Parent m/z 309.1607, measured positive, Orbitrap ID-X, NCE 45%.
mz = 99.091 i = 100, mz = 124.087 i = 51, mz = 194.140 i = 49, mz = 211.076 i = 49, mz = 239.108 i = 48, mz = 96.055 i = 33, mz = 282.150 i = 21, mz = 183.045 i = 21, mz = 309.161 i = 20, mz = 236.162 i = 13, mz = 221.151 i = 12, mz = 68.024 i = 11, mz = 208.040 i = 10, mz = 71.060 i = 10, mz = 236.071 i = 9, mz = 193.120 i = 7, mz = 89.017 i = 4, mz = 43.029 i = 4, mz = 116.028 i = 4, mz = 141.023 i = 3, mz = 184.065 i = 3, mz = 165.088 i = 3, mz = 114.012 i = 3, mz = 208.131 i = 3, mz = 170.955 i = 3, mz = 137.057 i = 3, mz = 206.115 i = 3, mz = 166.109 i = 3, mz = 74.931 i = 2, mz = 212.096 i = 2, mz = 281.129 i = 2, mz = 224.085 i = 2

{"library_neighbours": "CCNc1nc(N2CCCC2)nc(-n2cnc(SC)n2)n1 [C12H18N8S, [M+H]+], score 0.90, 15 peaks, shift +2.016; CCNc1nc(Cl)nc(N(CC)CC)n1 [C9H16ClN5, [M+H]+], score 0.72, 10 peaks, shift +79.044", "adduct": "[M+H]+", "candidate_formulas": "C12H20N8S (+0.8 ppm), C11H22ClFN6O (+2.1 ppm), C9H21FN8OS (-2.9 ppm), C9H18F2N8O2 (+4.4 ppm); 13 CHNOPSFCl formulas within 5 ppm", "formula": "C12H20N8S", "precursor_ion": "C12H21N8S+", "fragments": "208.040 C6H6N7S+; 194.140 C9H16N5+; 68.024 C2H2N3+", "groups": "thioether", "smiles": "n1c(NCC)nc(-n2cnc(SC)n2)nc1N(CC)CC", "name": "N2,N2,N4-TRIETHYL-6-[3-(METHYLSULFANYL)-1H-1,2,4-TRIAZOL-1-YL]-1,3,5-TRIAZINE-2,4-DIAMINE"}
